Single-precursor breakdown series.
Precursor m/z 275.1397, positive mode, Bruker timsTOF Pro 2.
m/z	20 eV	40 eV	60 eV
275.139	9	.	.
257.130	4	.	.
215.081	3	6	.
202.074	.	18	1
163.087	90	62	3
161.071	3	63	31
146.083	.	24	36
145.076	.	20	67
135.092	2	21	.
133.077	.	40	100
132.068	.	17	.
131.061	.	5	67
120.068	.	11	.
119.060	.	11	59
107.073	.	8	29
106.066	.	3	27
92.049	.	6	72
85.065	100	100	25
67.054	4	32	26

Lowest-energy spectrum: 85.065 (C5H9O+) on top. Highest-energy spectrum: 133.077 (C8H9N2+) on top.
adduct	[M+H]+
fragments	202.074 C11H10N2O2+; 163.087 C9H11N2O+; 161.071 C9H9N2O+; 145.076 C9H9N2+; 135.092 C8H11N2+; 133.077 C8H9N2+; 132.068 C8H8N2+; 131.061 C8H7N2+
formula	C15H18N2O3
smiles	CC1CCC(C(=O)N2CC(=O)N(C)c3ccccc32)O1
